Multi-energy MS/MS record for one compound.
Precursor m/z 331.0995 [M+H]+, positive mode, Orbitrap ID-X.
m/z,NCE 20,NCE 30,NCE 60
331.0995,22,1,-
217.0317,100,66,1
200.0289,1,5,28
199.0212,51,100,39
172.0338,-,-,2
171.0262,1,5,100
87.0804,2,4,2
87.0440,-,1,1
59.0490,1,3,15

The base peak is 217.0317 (C12H9O2S+) when the collision energy is low and 171.0262 (C11H7S+) when it is high.
1. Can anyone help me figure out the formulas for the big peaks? 217.0317 C12H9O2S+; 200.0289 C12H8OS+; 199.0212 C12H7OS+; 171.0262 C11H7S+; 59.0490 C3H7O+
2. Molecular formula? C18H18O4S
3. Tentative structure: CCOC(=O)C(C)(C)Oc1cccc2c3ccccc3[s+]([O-])c12
